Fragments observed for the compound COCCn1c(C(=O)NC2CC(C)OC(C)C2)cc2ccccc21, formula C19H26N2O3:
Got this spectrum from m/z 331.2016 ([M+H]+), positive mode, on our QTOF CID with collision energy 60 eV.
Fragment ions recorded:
mz;INTENSITY
91.0550;360
115.0551;999
130.0661;338
142.0662;549
143.0733;376
144.0814;476
170.0609;550
Collision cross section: 186.3
